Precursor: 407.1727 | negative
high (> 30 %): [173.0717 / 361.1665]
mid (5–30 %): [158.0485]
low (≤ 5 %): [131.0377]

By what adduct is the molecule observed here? [M+HCOO]-
Which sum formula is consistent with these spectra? C21H22N4O2
Contained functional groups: aniline nitrogen; urea; benzene ring; pyridine
Elucidated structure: C(CNC(=O)Nc1ccc2ccc(=O)n(C)c2c1)N1CCc2ccccc21
Instrument: Orbitrap ID-X, MSn scans merged into one pseudo-MS2
CE: NCE 15/20/40/60 merged
